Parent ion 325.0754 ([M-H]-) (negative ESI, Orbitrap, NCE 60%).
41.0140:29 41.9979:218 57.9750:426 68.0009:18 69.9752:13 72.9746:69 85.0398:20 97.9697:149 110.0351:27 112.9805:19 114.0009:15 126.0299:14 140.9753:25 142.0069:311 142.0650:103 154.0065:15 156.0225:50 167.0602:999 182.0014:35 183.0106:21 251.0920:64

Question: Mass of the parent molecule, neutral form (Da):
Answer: 326.0837
Question: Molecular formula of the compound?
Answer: C16H14N4O2S
Question: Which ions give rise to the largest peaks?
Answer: 182.0014 C6H4N3O2S-; 156.0225 C5H6N3OS-; 142.0069 C4H4N3OS-; 72.9746 C2HOS-; 57.9750 CNS-; 41.9979 CNO-
Question: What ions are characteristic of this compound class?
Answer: 41.9979 = cyanate
Question: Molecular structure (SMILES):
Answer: Cc1n[nH]c(SCC(=O)Nc2ccc3ccccc3c2)nc1=O
